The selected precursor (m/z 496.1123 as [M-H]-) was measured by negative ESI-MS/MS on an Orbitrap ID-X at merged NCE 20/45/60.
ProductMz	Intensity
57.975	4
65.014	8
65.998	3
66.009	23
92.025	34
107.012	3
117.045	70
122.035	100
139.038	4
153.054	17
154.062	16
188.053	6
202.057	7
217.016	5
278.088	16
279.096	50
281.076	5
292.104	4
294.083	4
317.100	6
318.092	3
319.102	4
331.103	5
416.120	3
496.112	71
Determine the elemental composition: C23H23N5O4S2
Functional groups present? methoxy, aniline nitrogen, sulfonamide, benzene ring, thiazole, pyrimidine
Assigned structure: CCc1ccc(-c2csc(Nc3ccc(S(=O)(=O)Nc4cc(OC)nc(OC)n4)cc3)n2)cc1
Can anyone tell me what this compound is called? N-(2,6-dimethoxypyrimidin-4-yl)-4-{[4-(4-ethylphenyl)-1,3-thiazol-2-yl]amino}benzenesulfonamide
